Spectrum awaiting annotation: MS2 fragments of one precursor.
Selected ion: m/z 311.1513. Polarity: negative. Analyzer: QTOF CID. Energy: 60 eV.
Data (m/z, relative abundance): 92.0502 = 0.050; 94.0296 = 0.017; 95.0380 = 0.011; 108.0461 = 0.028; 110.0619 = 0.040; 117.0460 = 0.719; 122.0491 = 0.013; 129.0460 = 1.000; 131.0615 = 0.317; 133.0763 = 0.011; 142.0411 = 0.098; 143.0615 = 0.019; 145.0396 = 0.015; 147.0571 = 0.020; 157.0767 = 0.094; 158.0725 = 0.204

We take [M-H]-, so the intact neutral weighs 311.1513 + 1.0073 = 312.1586 Da.
formula_candidates=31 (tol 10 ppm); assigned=C17H20N4O2; error=-0.2 ppm; rdbe=10
How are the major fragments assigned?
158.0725 C9H8N3-, loss of C8H11NO2
157.0767 C10H9N2-, loss of C7H10N2O2
131.0615 C8H7N2-, loss of C9H12N2O2
129.0460 C8H5N2-, loss of C9H14N2O2
117.0460 C7H5N2-, loss of C10H14N2O2
Fragment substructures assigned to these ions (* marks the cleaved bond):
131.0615 *Cc1c[nH]c2ncccc12
129.0460 *Cc1c[nH]c2ncccc12
117.0460 *c1c[nH]c2ncccc12
The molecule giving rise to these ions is Cc1noc(C)c1CC(C)NC(=O)Cc1c[nH]c2ncccc12 (C17H20N4O2).
